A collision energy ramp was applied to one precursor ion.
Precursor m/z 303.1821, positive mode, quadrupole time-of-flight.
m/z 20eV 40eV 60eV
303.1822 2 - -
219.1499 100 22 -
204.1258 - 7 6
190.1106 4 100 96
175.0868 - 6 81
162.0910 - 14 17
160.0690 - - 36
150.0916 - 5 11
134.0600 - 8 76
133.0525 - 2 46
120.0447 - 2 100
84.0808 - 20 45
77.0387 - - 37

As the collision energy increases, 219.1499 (C13H19N2O+) gives way to 120.0447 (C7H6NO+) as the dominant ion.
Which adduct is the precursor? [M+H]+. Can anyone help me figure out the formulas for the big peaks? 219.1499 C13H19N2O+, 190.1106 C11H14N2O+, 175.0868 C10H11N2O+, 162.0910 C10H12NO+, 150.0916 C9H12NO+, 134.0600 C8H8NO+, 120.0447 C7H6NO+, 84.0808 C5H10N+. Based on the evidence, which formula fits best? C16H22N4O2. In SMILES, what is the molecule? c1cccc(OC)c1N1CCN(C(C)c2nnc(C)o2)CC1.
